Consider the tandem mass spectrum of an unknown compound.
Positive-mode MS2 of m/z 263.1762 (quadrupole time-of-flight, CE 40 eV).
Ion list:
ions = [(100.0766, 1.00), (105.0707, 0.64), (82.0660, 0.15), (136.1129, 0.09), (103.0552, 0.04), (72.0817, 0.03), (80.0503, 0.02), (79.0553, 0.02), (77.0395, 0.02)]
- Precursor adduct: [M+H]+
- Based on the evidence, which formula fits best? C15H22N2O2
- Identify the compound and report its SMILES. CC1OCCNC1C(=O)N(C)CCc1ccccc1
